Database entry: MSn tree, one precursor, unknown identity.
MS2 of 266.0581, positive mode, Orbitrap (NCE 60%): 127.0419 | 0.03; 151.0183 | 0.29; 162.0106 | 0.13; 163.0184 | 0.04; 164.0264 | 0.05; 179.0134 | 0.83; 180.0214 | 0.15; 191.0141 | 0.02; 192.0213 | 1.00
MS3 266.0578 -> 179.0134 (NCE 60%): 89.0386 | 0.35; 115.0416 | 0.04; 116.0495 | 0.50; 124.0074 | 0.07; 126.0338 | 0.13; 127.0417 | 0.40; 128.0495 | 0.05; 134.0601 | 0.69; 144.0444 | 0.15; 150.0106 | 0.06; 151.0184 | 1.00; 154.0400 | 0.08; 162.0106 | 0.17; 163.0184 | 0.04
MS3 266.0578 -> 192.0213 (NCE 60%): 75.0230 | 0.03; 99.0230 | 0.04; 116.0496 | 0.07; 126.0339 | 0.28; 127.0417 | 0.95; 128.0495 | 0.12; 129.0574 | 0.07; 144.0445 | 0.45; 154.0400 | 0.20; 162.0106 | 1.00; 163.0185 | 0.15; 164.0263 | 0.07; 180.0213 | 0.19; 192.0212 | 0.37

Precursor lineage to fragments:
C13H13ClNO3+ -(C3H6O2)-> C10H7ClNO+
1. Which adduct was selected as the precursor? [M+H]+
2. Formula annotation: C13H12ClNO3
3. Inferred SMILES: c1cnc2c(OCC(=O)OCC)ccc(Cl)c2c1
